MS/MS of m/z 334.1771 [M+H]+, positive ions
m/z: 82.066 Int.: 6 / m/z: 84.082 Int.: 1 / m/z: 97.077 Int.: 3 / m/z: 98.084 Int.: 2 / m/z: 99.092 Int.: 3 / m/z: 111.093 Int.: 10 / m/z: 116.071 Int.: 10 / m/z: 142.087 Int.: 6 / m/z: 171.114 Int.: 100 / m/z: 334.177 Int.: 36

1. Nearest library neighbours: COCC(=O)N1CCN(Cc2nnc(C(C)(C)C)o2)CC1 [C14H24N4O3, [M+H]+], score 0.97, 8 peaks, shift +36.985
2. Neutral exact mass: 333.1689
3. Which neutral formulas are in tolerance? C17H23N3O4 (+2.9 ppm), C12H23F4N3O3 (+6.8 ppm), C14H24F5NO2 (-8.7 ppm); 32 CHNOPSFCl formulas within 10 ppm
4. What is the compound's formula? C17H23N3O4
5. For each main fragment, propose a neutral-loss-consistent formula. 171.114 C8H15N2O2+; 116.071 C5H10NO2+; 111.093 C6H11N2+
6. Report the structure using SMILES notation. COCC(=O)N1CCN(CC(=O)N2CCOc3ccccc32)CC1
7. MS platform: Bruker timsTOF Pro 2
8. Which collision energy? stepped 20/40/60 eV
9. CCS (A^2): 181.4
